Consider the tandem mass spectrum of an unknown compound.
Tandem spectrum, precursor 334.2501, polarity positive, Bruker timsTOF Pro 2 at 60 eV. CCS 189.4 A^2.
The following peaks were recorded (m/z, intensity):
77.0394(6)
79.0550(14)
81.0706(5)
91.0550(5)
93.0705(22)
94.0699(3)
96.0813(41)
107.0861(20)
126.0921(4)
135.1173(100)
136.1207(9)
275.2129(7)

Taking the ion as [M+H]+, the neutral mass is 334.2501 - 1.0073 = 333.2428 Da.
Searched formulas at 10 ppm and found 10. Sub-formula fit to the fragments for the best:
C19H31N3O2 +3.6 ppm, 95%
C12H28FN9O +8.2 ppm, 90%
C24H31N -8.5 ppm, 90%
Annotation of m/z 275.2129 as C17H27N2O+ requires C19H31N3O2; C24H31N cannot supply it.
C19H31N3O2 accounts for the largest share of fragment intensity and is selected (+3.6 ppm, RDBE 6).
Key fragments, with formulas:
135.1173 C10H15+, loss of C9H17N3O2
107.0861 C8H11+, loss of C11H21N3O2
96.0813 C6H10N+, loss of C13H22N2O2
93.0705 C7H9+, loss of C12H23N3O2
79.0550 C6H7+, loss of C13H25N3O2
Everything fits NC(=O)CC1CCCCN1CC(=O)NC1C2CC3CC(C2)CC1C3, a C19H31N3O2 molecule.
Stereo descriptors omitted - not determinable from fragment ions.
